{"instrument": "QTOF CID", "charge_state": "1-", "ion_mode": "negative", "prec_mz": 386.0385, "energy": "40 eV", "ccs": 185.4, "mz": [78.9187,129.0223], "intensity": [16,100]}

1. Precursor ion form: [M-H]-
2. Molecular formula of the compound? C14H19BrClN5O
3. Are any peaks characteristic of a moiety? 78.9187 = bromide
4. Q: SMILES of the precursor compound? Cc1nn(CCNC(=O)Cn2nc(C)c(Br)c2C)c(C)c1Cl
